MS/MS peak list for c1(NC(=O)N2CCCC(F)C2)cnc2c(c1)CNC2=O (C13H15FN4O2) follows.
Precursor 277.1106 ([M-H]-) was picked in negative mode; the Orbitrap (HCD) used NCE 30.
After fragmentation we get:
strong (>30%): 257.1039 [C13H13N4O2-] 174.0302 [C8H4N3O2-] 148.0511 [C7H6N3O-]
weak (<5%): 277.1100 [C13H14FN4O2-] 41.9981 [CNO-]
